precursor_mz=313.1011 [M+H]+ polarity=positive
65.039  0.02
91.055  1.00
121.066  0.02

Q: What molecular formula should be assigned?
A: C17H16N2O2S
Q: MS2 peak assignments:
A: 91.055 C7H7+
Q: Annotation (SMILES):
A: COc1ccccc1Cc1nnc(SCc2ccccc2)o1
Q: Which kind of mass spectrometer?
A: Bruker timsTOF Pro 2
Q: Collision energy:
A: 40 eV
Q: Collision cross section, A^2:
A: 173.7
